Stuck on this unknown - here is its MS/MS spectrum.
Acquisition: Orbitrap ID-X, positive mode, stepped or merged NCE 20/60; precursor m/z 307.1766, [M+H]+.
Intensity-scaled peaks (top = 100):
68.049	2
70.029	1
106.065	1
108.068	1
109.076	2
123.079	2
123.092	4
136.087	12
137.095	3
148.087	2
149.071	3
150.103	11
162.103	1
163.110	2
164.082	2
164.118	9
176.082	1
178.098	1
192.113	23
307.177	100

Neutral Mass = 306.1692
Precursor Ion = C15H23N4O3+
Fragments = 192.113 C10H14N3O+, 164.118 C9H14N3+, 150.103 C8H12N3+, 136.087 C7H10N3+, 123.092 C7H11N2+
Formula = C15H22N4O3
Rdbe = 7
Groups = amide; aniline nitrogen; morpholine; pyrimidine
Smiles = CCc1cc(N2CCOC(C(=O)N3CCOCC3)C2)ncn1
